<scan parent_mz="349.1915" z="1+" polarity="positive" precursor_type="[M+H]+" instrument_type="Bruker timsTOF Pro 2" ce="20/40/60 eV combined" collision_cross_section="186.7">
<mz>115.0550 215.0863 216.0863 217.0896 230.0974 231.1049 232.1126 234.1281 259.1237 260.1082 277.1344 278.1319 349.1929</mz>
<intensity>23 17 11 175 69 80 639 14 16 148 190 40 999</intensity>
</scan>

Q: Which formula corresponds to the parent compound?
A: C22H24N2O2
Q: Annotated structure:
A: Cc1nc2ccccc2c(-c2ccccc2)c1CC(=O)NC(C)(C)CO
